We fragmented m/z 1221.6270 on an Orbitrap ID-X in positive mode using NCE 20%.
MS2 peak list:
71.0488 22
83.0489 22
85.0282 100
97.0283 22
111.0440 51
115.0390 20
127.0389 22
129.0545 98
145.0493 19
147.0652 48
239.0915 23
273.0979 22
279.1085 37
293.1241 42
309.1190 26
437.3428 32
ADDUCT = [M+H]+
FORMULA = C59H96O26
SMILES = OC1C(O)C(COC2OC(CO)C(OC3OC(C)C(O)C(O)C3O)C(O)C2O)OC(OC(=O)C23CCC(C(=C)C)C2C2CCC4C5(C)CCC(OC6OCC(O)C(O)C6OC6OC(C)C(O)C(O)C6O)C(C)(CO)C5CCC4(C)C2(C)CC3)C1O
NAME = Anemoside B4
